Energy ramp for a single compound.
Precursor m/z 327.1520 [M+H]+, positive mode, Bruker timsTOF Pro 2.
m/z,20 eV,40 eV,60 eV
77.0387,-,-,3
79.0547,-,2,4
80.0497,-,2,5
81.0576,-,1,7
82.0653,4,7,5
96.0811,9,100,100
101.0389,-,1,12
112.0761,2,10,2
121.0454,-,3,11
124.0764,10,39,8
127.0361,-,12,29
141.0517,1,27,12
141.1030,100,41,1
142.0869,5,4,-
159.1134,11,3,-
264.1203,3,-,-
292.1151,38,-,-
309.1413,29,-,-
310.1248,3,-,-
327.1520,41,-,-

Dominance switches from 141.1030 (C7H13N2O+) to 96.0811 (C6H10N+) across the collision energy range.
FRAGMENTS: 309.1413 C16H19F2N2O2+; 292.1151 C16H16F2NO2+; 159.1134 C7H15N2O2+; 141.1030 C7H13N2O+; 141.0517 C8H7F2+; 127.0361 C7H5F2+; 101.0389 C8H5+; 96.0811 C6H10N+
FORMULA: C16H20F2N2O3
SMILES: NC(=O)CC1(O)CCCN(C(=O)CCc2ccc(F)cc2F)C1
